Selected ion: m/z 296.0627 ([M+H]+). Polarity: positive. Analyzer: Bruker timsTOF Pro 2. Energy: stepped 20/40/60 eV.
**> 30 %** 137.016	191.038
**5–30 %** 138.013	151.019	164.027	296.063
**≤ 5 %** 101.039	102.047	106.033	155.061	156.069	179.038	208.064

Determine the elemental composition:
C13H14ClN3OS
Substructure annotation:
amide; thioether; benzene ring; imidazole; aryl chloride
Molecular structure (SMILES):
CSCC(=O)NCc1nc(-c2ccc(Cl)cc2)c[nH]1
